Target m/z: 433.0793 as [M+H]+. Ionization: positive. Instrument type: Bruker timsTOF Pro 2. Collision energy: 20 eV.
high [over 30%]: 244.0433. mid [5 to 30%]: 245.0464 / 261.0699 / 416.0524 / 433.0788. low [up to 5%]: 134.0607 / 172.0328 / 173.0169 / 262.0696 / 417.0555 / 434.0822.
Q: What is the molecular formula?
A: C21H18ClFN2O3S
Q: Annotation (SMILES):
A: O=C(NC(CO)c1ccc(Cl)c(F)c1)c1ccc(CNC(=O)c2cccs2)cc1
